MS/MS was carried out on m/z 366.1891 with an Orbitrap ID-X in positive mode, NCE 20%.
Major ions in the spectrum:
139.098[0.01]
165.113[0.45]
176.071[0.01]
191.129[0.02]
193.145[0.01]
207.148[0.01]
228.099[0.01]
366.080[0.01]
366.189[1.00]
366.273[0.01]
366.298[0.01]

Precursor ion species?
[M+H]+
Q: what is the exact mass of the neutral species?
365.1827
Parent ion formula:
C18H23F3N5+
Fragment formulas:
165.113 C8H13N4+
Which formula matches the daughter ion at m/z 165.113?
C8H13N4+
If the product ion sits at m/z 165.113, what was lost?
C10H10F3N
Composition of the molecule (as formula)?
C18H22F3N5
Ring/double-bond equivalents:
9
Notes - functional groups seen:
tertiary amine, benzene ring, piperazine, pyrimidine, trifluoromethyl
Candidate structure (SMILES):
CN(C)c1ccnc(N2CCN(Cc3ccccc3C(F)(F)F)CC2)n1
